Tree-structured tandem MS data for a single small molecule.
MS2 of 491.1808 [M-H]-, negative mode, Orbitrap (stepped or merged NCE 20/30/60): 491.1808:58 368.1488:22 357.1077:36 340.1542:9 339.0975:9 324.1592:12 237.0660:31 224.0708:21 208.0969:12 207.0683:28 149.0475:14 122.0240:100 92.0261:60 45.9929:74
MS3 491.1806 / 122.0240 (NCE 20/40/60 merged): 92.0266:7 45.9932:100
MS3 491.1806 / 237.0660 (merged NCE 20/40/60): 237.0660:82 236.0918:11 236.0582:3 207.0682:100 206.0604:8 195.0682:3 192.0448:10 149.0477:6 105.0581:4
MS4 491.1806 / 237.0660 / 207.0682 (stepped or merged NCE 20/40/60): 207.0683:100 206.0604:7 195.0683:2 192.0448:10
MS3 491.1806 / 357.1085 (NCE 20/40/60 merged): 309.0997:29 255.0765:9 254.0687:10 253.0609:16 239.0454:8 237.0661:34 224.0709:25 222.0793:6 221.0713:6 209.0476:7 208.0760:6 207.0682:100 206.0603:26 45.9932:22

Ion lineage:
C27H27N2O7-, minus C21H23NO5 gives C6H4NO2-
C27H27N2O7-, minus C13H18O5 gives C14H9N2O2-, minus NO gives C14H9NO-
C27H27N2O7-, minus C9H10O gives C18H17N2O6-
Formula: C27H28N2O7
Smiles: COCCOC(=O)C1=C(C)NC(C)=C(C(=O)OCC=Cc2ccccc2)C1c1cccc([N+](=O)[O-])c1
Name: cilnidipine
